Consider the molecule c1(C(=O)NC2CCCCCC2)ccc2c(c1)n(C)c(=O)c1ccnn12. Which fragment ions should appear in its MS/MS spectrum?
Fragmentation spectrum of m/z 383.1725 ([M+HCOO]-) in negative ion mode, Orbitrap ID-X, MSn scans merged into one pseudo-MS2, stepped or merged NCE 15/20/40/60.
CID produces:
strong (>30%): 44.998 198.067 337.167
medium (5-30%): 172.087 216.077
